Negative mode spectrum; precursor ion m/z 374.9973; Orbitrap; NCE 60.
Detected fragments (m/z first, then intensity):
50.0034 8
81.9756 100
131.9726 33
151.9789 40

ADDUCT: [M+Cl]-
NEUTRAL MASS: 340.0276
PRECURSOR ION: C10H11ClF3N4O2S2-
FRAGMENTS: 151.9789 C4HF3NS-; 131.9726 C4F2NS-; 81.9756 C3NS-
FORMULA: C10H11F3N4O2S2
RDBE: 6
GROUPS: sulfonamide; pyrazole; thiazole; trifluoromethyl
SMILES: Cc1cnn(C)c1S(=O)(=O)NCc1nc(C(F)(F)F)cs1
